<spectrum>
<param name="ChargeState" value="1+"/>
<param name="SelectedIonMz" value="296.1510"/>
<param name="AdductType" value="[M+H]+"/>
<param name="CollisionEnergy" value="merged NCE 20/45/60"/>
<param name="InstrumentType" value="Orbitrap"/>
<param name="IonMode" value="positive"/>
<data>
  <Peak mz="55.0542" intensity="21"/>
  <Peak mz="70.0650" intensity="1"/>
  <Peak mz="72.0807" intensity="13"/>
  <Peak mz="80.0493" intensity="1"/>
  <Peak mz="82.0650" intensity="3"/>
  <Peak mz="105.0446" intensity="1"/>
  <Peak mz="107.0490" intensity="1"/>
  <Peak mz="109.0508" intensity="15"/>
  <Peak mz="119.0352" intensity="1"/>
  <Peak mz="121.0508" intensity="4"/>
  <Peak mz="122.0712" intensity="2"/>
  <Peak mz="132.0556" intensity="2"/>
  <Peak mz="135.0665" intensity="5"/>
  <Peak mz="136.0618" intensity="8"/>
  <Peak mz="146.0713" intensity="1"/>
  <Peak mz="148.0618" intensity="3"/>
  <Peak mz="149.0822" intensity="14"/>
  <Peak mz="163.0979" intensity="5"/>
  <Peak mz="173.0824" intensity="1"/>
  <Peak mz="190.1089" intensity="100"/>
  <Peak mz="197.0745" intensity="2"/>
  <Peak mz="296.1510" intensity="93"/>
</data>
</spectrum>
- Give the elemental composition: C16H17N5O
- Putative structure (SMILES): CC1(C)CN(c2ncnc3[nH]ncc23)Cc2ccccc2O1
- Which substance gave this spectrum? 2,2-dimethyl-4-{1H-pyrazolo[3,4-d]pyrimidin-4-yl}-2,3,4,5-tetrahydro-1,4-benzoxazepine
